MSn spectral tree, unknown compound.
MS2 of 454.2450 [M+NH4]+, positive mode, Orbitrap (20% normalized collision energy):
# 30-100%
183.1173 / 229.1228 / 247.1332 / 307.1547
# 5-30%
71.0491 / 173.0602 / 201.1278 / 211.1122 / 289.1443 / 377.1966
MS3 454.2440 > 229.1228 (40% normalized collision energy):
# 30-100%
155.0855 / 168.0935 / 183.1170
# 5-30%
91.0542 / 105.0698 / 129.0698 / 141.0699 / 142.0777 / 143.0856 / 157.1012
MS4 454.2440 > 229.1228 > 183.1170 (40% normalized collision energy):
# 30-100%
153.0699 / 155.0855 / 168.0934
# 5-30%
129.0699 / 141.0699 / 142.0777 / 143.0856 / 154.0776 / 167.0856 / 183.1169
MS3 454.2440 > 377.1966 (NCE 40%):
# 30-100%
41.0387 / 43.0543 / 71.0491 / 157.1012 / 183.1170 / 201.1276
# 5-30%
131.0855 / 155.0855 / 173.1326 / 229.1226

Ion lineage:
C23H36NO8+ -(C8H19NO6)-> C15H17O2+ -(CH2O2)-> C14H15+
C23H36NO8+ -(C2H7NO2)-> C21H29O6+
Q: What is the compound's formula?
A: C23H32O8
Q: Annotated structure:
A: C=C1C(=O)OC2CC(COC(=O)C(C)C)=C(C(C)CCCOC(C)=O)C(OC(C)=O)C12
Q: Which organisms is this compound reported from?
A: Eriophyllum lanatum
